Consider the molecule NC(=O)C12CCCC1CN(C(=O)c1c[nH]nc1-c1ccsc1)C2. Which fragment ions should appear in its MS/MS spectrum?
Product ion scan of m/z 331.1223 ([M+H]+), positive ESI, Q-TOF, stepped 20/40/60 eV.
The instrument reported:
m/z|RA
177.013|100
155.119|53
331.125|32
150.002|29
110.097|24
122.006|13
138.092|11
314.096|10
286.101|4
153.103|3
181.098|3
121.011|3
81.070|2
CCS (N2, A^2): 173.3
